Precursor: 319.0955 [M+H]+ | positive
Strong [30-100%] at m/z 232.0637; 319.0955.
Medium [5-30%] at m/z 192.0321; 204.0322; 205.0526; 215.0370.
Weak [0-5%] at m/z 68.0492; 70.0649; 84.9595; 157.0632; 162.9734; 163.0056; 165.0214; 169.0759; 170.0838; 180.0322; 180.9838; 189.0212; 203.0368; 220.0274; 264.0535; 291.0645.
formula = C15H15ClN4O2
rdbe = 10
name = 3-[1-(6-Chloroquinazolin-4-yl)pyrrolidin-3-yl]-1,3-oxazolidin-2-one
smiles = O=C1OCCN1C1CCN(c2ncnc3ccc(Cl)cc23)C1
instrument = Orbitrap ID-X
collision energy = stepped or merged NCE 20/60
